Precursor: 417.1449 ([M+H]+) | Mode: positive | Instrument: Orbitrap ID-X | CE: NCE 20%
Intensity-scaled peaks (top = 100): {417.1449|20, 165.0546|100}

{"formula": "C24H20N2O5", "smiles": "COc1ccc(OC)c(C(=O)c2oc3cc(NC(=O)c4ccccn4)ccc3c2C)c1"}
